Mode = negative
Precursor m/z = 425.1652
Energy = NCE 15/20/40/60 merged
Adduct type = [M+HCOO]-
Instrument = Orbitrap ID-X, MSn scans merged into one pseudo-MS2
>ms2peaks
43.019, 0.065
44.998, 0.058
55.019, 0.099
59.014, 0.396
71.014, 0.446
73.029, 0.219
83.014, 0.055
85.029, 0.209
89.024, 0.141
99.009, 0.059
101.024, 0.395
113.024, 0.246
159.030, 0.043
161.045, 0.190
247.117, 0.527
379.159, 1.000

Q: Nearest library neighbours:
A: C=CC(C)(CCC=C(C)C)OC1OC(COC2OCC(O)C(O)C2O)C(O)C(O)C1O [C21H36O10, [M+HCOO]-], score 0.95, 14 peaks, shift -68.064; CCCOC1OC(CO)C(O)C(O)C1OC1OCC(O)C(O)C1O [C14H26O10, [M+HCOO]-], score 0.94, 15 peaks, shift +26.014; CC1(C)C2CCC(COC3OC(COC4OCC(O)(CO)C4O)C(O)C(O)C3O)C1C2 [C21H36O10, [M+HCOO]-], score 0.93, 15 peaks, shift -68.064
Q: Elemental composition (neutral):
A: C16H28O10
Q: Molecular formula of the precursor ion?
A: C17H29O12-
Q: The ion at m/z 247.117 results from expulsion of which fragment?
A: C6H10O6
Q: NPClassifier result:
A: Terpenoids; Monoterpenoids
Q: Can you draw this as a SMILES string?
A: C=CC(C)(C)OC1OC(COC2OCC(O)(CO)C2O)C(O)C(O)C1O
